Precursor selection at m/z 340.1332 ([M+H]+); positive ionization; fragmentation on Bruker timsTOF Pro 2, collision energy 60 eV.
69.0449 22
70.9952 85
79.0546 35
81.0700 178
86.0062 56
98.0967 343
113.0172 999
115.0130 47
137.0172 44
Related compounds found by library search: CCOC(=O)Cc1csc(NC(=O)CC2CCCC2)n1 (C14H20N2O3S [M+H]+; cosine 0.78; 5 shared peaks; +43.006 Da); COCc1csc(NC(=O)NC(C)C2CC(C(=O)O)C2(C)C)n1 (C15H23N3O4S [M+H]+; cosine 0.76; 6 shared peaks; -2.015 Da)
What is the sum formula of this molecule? C15H21N3O4S
Major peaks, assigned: 113.0172 C4H5N2S+; 98.0967 C6H12N+; 81.0700 C6H9+
Loss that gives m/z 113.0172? C11H17NO4
Tentative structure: C1CCCC1C(NC(C)=O)C(=O)Nc1nc(CC(=O)OC)cs1
